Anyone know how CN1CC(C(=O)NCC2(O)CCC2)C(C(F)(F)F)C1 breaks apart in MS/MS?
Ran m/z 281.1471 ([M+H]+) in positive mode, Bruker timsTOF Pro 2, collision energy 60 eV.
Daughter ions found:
80.050 0.105 | 81.058 0.060 | 82.066 0.264 | 84.081 0.043 | 89.020 0.561 | 109.027 0.715 | 112.057 0.595 | 130.047 0.286 | 132.063 0.125 | 137.022 0.277 | 150.053 0.276 | 152.069 1.000
